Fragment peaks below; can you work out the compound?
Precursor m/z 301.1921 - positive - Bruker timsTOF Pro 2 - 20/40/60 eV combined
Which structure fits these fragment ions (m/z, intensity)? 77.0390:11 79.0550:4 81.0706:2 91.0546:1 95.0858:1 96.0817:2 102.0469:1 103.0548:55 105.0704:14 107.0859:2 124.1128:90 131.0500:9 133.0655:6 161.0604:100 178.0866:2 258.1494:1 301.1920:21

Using [M+H]+, the arithmetic 301.1921 - 1.0073 gives 300.1848 Da for M.
The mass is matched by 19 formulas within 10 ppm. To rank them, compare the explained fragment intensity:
C18H24N2O2 +3.5 ppm, 99%
C11H21FN8O +8.6 ppm, 63%
C11H24N8S +1.2 ppm, 60%
C13H22F2N6 -8.6 ppm, 60%
C13H25ClN6 +6.3 ppm, 45%
Evidence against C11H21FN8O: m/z 161.0604 is matched only by C10H9O2+ from C18H24N2O2.
Selected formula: C18H24N2O2 (error +3.5 ppm, RDBE 8).
Top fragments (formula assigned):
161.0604 C10H9O2+, loss of C8H16N2
133.0655 C9H9O+, loss of C9H16N2O
131.0500 C9H7O+, loss of C9H18N2O
124.1128 C8H14N+, loss of C10H11NO2
105.0704 C8H9+, loss of C10H16N2O2
103.0548 C8H7+, loss of C10H18N2O2
79.0550 C6H7+, loss of C12H18N2O2
77.0390 C6H5+, loss of C12H20N2O2; phenyl
The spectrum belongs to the C18H24N2O2 compound NC1CC12CCC(NC(=O)c1cccc3c1CCOC3)CC2.
